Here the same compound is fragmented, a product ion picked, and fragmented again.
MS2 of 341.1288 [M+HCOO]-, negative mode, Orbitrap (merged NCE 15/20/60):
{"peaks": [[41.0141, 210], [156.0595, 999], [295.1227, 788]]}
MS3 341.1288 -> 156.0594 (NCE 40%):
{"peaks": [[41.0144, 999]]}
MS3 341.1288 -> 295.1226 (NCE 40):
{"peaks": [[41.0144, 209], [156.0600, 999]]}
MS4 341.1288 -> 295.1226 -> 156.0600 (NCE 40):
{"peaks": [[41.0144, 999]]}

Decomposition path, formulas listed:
C14H21N4O4S- -(C8H11NO4)-> C6H10N3S-
C14H21N4O4S- -(CH2O2)-> C13H19N4O2S- -(C7H9NO2)-> C6H10N3S-
Q: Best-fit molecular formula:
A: C13H20N4O2S
Q: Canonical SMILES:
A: CC(C)(C)c1nsc(NC(=O)NC2C=CC(CO)C2)n1
